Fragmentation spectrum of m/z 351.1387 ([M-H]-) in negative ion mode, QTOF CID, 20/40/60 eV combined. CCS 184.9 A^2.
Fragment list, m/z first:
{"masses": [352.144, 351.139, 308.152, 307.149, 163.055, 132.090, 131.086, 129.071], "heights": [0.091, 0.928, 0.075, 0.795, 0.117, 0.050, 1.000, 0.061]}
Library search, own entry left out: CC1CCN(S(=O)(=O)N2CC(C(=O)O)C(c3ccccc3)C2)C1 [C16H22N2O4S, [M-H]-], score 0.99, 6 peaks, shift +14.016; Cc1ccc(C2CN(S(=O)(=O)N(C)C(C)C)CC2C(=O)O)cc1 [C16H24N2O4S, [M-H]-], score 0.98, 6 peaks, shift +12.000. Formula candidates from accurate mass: C17H24N2O4S (+0.8 ppm), C17H22ClFN4O (-1.8 ppm), C10H21F5N6S (-2.5 ppm), C15H23F3N2O2S (+7.8 ppm); 67 CHNOPSFCl formulas within 10 ppm. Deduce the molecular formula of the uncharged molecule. C17H24N2O4S. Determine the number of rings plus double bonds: 7. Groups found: carboxylic acid; sulfonamide; benzene ring; pyrrolidine. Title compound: rac-(3R,4S)-1-[(cyclopropylmethyl)(methyl)sulfamoyl]-4-(3-methylphenyl)pyrrolidine-3-carboxylic acid. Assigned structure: Cc1cccc(C2CN(S(=O)(=O)N(C)CC3CC3)CC2C(=O)O)c1.
